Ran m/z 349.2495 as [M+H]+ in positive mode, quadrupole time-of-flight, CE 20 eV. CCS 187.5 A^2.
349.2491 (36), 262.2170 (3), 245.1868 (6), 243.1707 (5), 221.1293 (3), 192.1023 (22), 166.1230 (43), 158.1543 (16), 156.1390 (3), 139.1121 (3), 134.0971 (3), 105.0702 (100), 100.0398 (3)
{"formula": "C20H32N2O3", "fragments": "245.1868 C12H25N2O3+, 243.1707 C12H23N2O3+, 221.1293 C12H17N2O2+, 192.1023 C11H14NO2+, 166.1230 C10H16NO+, 158.1543 C9H20NO+, 139.1121 C9H15O+, 105.0702 C8H9+", "name": "3-{[(2S,3R)-2-tert-butyloxolan-3-yl]methyl}-1-(2-hydroxyethyl)-1-[(4-methylphenyl)methyl]urea", "smiles": "N(CCO)(Cc1ccc(C)cc1)C(=O)NCC1CCOC1C(C)(C)C"}
